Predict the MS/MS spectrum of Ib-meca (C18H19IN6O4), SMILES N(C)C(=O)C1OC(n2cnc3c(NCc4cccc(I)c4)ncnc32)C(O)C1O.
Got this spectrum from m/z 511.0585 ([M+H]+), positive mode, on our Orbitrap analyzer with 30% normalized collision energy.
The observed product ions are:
85.028|33
160.060|15
216.951|17
352.006|100
